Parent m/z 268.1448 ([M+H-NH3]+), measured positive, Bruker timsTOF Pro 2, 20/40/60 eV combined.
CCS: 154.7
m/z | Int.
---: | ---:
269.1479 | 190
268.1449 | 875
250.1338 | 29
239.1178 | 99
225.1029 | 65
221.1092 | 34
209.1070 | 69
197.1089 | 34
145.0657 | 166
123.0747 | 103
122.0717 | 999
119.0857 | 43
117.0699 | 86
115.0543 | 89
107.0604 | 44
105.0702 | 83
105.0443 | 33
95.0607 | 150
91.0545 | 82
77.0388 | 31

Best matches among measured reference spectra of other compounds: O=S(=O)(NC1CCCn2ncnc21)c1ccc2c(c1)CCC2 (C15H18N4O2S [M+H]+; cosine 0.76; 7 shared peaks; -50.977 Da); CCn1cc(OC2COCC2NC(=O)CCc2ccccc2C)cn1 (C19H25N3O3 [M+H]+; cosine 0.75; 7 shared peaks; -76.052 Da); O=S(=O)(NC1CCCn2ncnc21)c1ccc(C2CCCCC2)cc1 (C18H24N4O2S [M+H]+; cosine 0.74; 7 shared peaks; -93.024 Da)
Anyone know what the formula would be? C16H20N4O
Determine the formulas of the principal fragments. 145.0657 C10H9O+, 122.0717 C6H8N3+, 95.0607 C5H7N2+
Marker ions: 91.0545 = benzyl/tropylium
Does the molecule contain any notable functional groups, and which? amide; primary amine; benzene ring; pyrazole
Give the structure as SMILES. c12[nH]ncc1CN(C(=O)CCc1cccc(CN)c1)CC2
